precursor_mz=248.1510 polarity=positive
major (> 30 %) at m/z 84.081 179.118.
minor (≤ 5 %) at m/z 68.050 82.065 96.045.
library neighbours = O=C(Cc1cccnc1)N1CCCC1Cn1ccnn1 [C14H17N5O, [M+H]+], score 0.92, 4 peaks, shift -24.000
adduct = [M+H]+
formula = C12H17N5O
fragments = 179.118 C10H15N2O+, 84.081 C5H10N+
smiles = O=C(CCCC#N)N1CCCC1Cn1ccnn1
name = 5-oxo-5-[(2S)-2-[(1H-1,2,3-triazol-1-yl)methyl]pyrrolidin-1-yl]pentanenitrile
instrument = Bruker timsTOF Pro 2
collision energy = 20/40/60 eV combined
ccs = 148.8
